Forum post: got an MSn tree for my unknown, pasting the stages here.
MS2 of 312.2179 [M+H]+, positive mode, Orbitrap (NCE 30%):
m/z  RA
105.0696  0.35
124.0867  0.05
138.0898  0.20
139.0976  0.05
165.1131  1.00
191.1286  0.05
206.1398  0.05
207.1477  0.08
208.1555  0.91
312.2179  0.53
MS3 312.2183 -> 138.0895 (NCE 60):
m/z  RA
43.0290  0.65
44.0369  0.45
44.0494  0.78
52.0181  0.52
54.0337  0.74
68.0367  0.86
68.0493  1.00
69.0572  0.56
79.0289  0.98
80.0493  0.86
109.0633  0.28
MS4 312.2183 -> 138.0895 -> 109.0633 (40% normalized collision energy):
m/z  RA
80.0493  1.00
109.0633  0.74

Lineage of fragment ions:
C18H26N5+ -(C12H16N)-> C6H10N4+ -(CH3N)-> C5H7N3+
So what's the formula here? C18H25N5. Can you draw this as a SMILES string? CC(c1ccccc1)N1CCN(c2ccc(N(C)C)nn2)CC1.
